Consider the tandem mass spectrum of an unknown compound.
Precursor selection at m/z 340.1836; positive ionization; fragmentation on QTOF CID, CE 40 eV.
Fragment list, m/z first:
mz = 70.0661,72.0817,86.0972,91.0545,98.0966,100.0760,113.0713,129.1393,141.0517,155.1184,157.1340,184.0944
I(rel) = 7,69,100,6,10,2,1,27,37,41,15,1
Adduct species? [M+H]+. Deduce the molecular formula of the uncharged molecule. C17H23F2N3O2. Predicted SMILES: CCCN1CCCN(C(=O)NCc2ccc(C(F)F)cc2)CC1=O.
